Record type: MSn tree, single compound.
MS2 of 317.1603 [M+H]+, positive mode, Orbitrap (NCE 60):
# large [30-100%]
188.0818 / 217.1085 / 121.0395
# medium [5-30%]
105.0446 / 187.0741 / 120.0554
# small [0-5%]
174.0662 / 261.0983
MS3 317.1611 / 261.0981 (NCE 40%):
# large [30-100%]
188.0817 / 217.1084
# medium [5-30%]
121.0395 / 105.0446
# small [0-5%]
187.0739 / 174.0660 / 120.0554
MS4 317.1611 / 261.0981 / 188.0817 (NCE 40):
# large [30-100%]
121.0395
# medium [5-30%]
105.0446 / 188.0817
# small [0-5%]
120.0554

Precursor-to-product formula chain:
C16H21N4O3+, minus C4H8 gives C12H13N4O3+, minus C2H3NO2 gives C10H10N3O+
Formula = C16H20N4O3
Smiles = CC(C)(C)OC(=O)N1CC(Cc2nc(-c3ccncc3)no2)C1
